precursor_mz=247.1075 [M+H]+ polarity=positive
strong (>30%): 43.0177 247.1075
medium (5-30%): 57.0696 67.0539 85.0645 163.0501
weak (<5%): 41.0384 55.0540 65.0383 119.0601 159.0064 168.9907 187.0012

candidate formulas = C11H16F2N2S (0.0 ppm), C13H14N2O3 (-0.9 ppm), C8H15ClN6O (+2.6 ppm), C8H14F4N2O2 (+4.4 ppm), C8H17F3N2OS (-4.7 ppm); 9 CHNOPSFCl formulas within 5 ppm
formula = C13H14N2O3
fragments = 163.0501 C8H7N2O2+; 85.0645 C5H9O+; 67.0539 C5H7+; 57.0696 C4H9+; 43.0177 C2H3O+
smiles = O=C(O)c1ccc2c(c1)ncn2CC1CCCO1
instrument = Orbitrap ID-X
collision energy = NCE 20/45/60 merged
